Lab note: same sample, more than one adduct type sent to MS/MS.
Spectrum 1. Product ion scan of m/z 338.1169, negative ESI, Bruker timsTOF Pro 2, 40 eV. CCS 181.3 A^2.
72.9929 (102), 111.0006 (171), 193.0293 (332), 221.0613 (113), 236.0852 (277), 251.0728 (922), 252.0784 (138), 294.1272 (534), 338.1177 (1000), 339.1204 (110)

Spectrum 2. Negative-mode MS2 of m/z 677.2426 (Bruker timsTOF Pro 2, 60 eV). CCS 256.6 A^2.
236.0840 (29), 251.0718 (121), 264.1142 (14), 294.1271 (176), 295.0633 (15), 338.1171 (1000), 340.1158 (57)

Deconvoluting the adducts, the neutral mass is 339.1242 from 338.1169 as [M-H]-, 339.1249 from 677.2426 as [2M-H]-.
{"formula": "C17H22ClNO4", "fragments": "from the [M-H]- precursor, 294.1272 C16H21ClNO2-, 236.0852 C13H15ClNO-, 111.0006 C6H4Cl-, 72.9929 C2HO3-", "smiles": "CC(C)C(NC(=O)C1CC(C)C(C(=O)O)O1)c1ccc(Cl)cc1"}
